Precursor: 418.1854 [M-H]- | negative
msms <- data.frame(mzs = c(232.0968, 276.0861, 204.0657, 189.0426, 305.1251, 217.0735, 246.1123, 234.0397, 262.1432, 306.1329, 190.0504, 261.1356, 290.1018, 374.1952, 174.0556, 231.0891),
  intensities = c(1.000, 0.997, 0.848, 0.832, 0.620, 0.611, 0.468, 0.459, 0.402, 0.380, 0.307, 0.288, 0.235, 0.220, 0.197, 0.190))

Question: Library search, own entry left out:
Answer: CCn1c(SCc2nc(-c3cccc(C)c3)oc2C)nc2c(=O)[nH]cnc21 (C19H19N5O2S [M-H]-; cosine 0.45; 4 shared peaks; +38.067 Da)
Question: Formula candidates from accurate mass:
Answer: C26H29NO2S (+1.9 ppm), C14H33N3O9S (-2.6 ppm), C22H29NO7 (-4.1 ppm); 53 CHNOPSFCl formulas within 5 ppm
Question: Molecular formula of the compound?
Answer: C22H29NO7
Question: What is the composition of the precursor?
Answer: C22H28NO7-
Question: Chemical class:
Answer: Organic acids and derivatives > Carboxylic acids and derivatives > Amino acids, peptides, and analogues
Question: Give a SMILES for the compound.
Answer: c12c(c(OCC=C(C)C)c(C)c(OC)c1C(=O)O)CN(C(C(=O)O)C(C)CC)C2=O
Question: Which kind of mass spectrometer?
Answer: Orbitrap ID-X
Question: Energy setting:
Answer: NCE 20/30/60 merged
